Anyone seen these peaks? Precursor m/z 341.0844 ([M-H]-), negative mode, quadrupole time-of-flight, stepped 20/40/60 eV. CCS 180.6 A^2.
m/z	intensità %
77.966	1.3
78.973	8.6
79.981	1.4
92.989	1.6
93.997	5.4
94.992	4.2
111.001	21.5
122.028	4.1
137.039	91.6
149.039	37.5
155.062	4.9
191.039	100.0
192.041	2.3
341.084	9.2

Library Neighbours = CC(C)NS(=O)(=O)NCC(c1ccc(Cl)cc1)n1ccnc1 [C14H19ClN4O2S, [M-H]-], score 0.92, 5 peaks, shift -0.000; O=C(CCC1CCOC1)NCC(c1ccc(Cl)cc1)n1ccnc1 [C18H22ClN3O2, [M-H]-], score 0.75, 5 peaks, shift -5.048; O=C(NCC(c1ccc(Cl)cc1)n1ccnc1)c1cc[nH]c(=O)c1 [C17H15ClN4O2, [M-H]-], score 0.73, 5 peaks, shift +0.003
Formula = C14H19ClN4O2S
Fragments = 191.039 C10H8ClN2-, 149.039 C4H9N2O2S-, 111.001 C6H4Cl-, 93.997 CH4NO2S-, 78.973 HNO2S-
Smiles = C(C)CNS(=O)(=O)NCC(c1ccc(Cl)cc1)n1ccnc1
